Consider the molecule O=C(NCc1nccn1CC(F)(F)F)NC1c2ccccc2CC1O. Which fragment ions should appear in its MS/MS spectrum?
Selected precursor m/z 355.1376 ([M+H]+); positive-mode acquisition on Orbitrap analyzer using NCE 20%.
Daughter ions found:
strong (>30%): 150.0914 [C9H12NO+] 180.0744 [C6H9F3N3+] 206.0538 [C7H7F3N3O+]
medium (5-30%): 133.0649 [C9H9O+] 163.0479 [C6H6F3N2+]
weak (<5%): 223.0804 [C7H10F3N4O+] 337.1270 [C16H16F3N4O+] 355.1375 [C16H18F3N4O2+]
